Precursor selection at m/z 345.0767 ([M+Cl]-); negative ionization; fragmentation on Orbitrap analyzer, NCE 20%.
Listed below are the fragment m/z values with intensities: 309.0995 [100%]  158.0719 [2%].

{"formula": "C16H14N4O3", "neutral_losses": "ClH (hydrogen chloride) to 309.0995", "groups": "amide, benzene ring, indole, furan", "smiles": "O=C(CNC(=O)c1ccco1)NN=Cc1c[nH]c2ccccc12"}
